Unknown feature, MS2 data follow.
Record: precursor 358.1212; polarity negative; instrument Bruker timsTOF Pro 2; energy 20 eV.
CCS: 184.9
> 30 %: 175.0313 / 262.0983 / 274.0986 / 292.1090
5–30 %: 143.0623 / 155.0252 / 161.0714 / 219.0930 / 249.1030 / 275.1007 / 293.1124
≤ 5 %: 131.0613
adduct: [M+HCOO]-
formula: C17H16FN3O2
smiles: N#Cc1ccc(F)c(CNC(=O)NC(CO)c2ccccc2)c1
